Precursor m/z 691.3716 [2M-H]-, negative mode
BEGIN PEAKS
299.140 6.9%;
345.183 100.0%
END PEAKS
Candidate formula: C19H26N2O4. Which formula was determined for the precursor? C38H51N4O8-. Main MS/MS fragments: 345.183 C19H25N2O4-; 299.140 C17H19N2O3-. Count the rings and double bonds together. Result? 8. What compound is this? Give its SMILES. N1C(C(=O)O)CCC1C(=O)NCC1(c2ccccc2C)CCOCC1. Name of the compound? (2S,5R)-5-({[4-(2-methylphenyl)oxan-4-yl]methyl}carbamoyl)pyrrolidine-2-carboxylic acid. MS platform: Bruker timsTOF Pro 2. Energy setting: stepped 20/40/60 eV. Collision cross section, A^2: 255.4.
